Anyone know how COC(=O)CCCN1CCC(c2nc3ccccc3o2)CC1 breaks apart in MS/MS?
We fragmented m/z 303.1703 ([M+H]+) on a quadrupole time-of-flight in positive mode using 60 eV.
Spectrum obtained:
strong (>30%): 101.061 108.082
medium (5-30%): 79.055 80.051 91.055 93.058 94.066 95.074 117.058 120.045 132.045 146.060 158.061 160.076 170.061 171.066 172.077 186.093
weak (<5%): 82.065 157.054
Ion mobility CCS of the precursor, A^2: 174.4
